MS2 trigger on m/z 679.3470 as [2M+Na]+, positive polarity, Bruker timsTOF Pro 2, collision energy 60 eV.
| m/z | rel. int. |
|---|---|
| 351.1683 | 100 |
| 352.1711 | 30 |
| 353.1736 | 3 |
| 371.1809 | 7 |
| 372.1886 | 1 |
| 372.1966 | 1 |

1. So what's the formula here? C19H24N2O3
2. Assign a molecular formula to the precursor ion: C38H48N4NaO6+
3. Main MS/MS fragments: 351.1683 C19H24N2NaO3+
